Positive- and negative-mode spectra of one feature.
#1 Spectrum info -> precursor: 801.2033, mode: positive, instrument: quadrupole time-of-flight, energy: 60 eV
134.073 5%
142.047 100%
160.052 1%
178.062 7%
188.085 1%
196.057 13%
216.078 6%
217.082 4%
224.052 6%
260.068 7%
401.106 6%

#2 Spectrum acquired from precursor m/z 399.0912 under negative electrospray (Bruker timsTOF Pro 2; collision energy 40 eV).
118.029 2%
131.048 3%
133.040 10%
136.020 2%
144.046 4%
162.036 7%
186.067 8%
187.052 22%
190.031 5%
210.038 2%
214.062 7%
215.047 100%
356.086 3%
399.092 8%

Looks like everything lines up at 400.0980 from 801.2033 as [2M+H]+; 400.0985 from 399.0912 as [M-H]- neutral.
Formula: C19H14F2N4O4
Fragments: from the [2M+H]+ precursor, 196.057 C10H8F2NO+, 142.047 C7H6F2N+
Smiles: O=C(Nc1ccc(-c2noc(=O)[nH]2)cc1)C1CC(=O)N(c2ccc(F)cc2F)C1
